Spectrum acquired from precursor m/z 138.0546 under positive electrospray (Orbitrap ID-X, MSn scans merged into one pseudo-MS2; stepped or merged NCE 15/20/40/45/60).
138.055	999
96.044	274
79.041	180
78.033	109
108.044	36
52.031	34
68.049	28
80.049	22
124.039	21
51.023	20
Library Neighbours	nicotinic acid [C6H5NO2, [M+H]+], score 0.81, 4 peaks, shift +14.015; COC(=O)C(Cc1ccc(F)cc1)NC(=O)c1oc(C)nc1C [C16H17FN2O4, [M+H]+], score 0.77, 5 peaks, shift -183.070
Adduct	[M+H]+
Formula	C7H7NO2
Fragments	96.044 C5H6NO+; 79.041 C5H5N+; 78.033 C5H4N+
Class	Pyridinecarboxylic acids and derivatives
Np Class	Alkaloids; Nicotinic acid alkaloids; Pyridine alkaloids
Name	Methyl nicotinate
Smiles	COC(=O)c1cccnc1
Reported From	Annona muricata
